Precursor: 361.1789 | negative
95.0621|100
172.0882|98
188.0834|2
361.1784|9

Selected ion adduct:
[M-H]-
Which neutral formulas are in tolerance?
C20H22N6O (+1.8 ppm), C14H24F2N6O3 (-4.5 ppm), C11H25F3N6O4 (-7.6 ppm); 55 CHNOPSFCl formulas within 10 ppm
Determine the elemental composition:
C20H22N6O
Assign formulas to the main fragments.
172.0882 C10H10N3-; 95.0621 C5H7N2-
Give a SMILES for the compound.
Cc1cc(C)n(-c2ccc(C(=O)Nc3ccc(N4CCCC4)nc3)cn2)n1
Instrument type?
Bruker timsTOF Pro 2
Energy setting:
40 eV
Collision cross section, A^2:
204.6
